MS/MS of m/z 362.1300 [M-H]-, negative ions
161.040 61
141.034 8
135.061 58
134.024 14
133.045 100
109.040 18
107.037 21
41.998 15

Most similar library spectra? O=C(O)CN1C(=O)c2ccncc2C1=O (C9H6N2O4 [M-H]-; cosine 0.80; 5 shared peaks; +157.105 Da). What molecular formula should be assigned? C21H18FN3O2. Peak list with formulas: 135.061 C9H8F-, 133.045 C9H6F-, 107.037 C6H5NO-. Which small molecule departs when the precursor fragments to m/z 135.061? C12H9N3O2. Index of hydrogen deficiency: 14. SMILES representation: Cc1ccnc(Oc2ccc(NC(=O)C3CC3c3ccc(F)cc3)cc2)n1. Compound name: 2-(4-fluorophenyl)-N-{4-[(4-methylpyrimidin-2-yl)oxy]phenyl}cyclopropane-1-carboxamide. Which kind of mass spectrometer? Orbitrap ID-X. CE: NCE 60%.
